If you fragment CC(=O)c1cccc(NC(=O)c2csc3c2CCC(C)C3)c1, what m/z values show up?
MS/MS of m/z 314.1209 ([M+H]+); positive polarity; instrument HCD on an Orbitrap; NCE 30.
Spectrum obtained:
153.073 100 C9H13S+
179.053 54 C10H11OS+
97.011 22 C5H5S+
314.121 20 C18H20NO2S+
162.055 18 C9H8NO2+
